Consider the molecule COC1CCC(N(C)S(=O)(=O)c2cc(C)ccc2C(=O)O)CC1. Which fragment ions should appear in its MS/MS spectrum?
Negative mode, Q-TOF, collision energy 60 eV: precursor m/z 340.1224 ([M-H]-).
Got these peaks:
63.9624  0.696 | 64.9701  0.608 | 91.0552  0.791 | 91.9812  0.071 | 92.9890  0.231 | 93.9966  0.599 | 107.0504  0.403 | 118.0669  0.026 | 120.0821  1.000 | 138.0137  0.029 | 155.0167  0.671 | 184.0439  0.379
